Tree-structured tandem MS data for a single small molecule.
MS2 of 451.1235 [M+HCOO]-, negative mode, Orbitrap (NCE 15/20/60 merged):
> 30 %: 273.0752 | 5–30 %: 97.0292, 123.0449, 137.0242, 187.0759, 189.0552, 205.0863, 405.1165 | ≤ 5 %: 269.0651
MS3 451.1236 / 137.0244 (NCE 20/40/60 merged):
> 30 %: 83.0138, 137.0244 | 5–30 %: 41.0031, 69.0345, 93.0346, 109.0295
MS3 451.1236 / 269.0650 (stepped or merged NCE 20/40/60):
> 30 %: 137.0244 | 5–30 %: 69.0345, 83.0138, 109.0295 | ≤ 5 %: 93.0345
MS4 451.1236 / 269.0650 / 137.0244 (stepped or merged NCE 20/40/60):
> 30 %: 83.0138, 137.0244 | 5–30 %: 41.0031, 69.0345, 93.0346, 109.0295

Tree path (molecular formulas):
C21H23O11-, minus C14H18O8 gives C7H5O3-
C21H23O11-, minus C9H10O4 gives C12H13O7-, minus C5H8O4 gives C7H5O3-
{"formula": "C20H22O9", "smiles": "OCC1OC(Oc2cc(O)c3c(c2)OC(c2ccc(O)cc2)C(O)C3)C(O)C1O"}
